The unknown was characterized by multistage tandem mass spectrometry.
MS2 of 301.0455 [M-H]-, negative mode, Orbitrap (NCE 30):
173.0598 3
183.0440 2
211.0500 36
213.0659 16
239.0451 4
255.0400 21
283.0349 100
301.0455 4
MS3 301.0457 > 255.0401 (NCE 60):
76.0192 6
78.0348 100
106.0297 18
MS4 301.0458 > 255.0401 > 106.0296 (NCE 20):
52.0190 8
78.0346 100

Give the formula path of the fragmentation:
C14H9N2O6- -(CH2O2)-> C13H7N2O4- -(C7H3NO3)-> C6H4NO-
Top-ranked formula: C14H10N2O6
Which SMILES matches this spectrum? O=C(O)c1cc(N=Nc2ccc(O)c(C(=O)O)c2)ccc1O
Structure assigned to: Olsalazine
